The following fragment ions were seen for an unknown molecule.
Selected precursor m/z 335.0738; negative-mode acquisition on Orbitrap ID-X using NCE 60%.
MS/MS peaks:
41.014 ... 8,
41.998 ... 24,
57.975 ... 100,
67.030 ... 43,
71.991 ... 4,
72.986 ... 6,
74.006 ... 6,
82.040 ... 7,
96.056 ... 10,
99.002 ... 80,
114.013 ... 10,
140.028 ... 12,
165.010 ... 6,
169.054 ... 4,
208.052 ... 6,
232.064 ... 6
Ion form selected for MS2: [M-H]-. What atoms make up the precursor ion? C15H16ClN4OS-. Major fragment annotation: 114.013 C3H4N3S-, 99.002 C3H3N2S-, 67.030 C3H3N2-, 41.998 CNO-. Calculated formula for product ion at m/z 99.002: C3H3N2S-. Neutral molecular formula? C15H17ClN4OS. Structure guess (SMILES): Cc1nnc(N2CC(NC(=O)CCc3cccc(Cl)c3)C2)s1.
